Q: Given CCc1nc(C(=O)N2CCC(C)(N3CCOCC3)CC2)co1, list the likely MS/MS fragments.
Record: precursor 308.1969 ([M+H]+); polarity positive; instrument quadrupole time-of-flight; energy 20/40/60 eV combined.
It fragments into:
[
124.0399=100 <C6H6NO2+>
221.1295=61 <C12H17N2O2+>
153.0666=46 <C7H9N2O2+>
141.0665=18 <C6H9N2O2+>
96.0448=15 <C5H6NO+>
88.0760=13 <C4H10NO+>
308.1981=13 <C16H26N3O3+>
100.0762=7 <C5H10NO+>
]
Collision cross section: 167.6
